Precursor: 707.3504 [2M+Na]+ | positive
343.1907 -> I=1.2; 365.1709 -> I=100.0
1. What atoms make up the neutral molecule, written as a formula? C17H22N6O2
2. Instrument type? Bruker timsTOF Pro 2
3. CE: 60 eV
4. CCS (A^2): 267.6
